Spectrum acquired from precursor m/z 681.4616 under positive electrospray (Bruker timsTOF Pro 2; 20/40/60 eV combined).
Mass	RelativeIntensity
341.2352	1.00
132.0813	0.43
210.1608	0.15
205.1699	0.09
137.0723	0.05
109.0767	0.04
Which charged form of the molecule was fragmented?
[2M+H]+
What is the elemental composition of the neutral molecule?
C20H28N4O
Annotated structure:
Cc1n[nH]c(C)c1CC(=O)N(CC(C)C)C1CCCc2cccnc21
